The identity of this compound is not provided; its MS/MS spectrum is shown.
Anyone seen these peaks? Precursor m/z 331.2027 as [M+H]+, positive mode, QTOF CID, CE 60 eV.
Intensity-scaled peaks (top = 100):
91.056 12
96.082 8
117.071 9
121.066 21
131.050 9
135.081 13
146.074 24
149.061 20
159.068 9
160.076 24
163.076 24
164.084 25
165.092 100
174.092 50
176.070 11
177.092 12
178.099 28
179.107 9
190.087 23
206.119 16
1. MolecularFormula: C19H26N2O3
2. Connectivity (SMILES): c12cc(OC)c(OC)cc1CCN(Cc1ncc(C(C)(C)C)o1)C2
